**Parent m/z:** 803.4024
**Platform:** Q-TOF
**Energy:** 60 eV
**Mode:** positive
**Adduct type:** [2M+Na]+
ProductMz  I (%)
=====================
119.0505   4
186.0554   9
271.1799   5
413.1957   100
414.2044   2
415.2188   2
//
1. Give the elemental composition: C23H26N4O2
2. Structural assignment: Cc1cccc(C(=O)N2CCC(C3OCCC3Nc3ccc(C#N)cn3)CC2)c1
3. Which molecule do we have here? rac-6-{[(2R,3S)-2-[1-(3-methylbenzoyl)piperidin-4-yl]oxolan-3-yl]amino}pyridine-3-carbonitrile
